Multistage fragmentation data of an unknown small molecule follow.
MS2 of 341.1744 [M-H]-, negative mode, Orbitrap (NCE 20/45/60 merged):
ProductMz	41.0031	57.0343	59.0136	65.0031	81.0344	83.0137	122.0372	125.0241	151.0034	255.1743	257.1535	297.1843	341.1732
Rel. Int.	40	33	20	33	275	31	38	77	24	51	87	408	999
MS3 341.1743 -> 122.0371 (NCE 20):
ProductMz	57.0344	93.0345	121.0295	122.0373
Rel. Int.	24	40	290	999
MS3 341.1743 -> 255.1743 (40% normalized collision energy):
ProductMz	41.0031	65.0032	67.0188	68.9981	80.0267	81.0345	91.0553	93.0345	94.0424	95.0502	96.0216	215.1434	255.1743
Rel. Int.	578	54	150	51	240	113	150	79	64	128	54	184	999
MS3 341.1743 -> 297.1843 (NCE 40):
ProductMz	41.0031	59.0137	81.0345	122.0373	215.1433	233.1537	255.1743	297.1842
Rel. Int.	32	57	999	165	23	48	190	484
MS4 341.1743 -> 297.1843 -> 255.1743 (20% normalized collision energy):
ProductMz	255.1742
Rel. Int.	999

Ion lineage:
C21H25O4- -(C14H19O2)-> C7H6O2-
C21H25O4- -(CO2)-> C20H25O2- -(C2H2O)-> C18H23O-
{"formula": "C21H26O4", "smiles": "O=C(CCCCCCCCc1ccccc1)c1c(O)cc(O)cc1O", "name": "9-phenyl-1-(2,4,6-trihydroxyphenyl)nonan-1-one"}
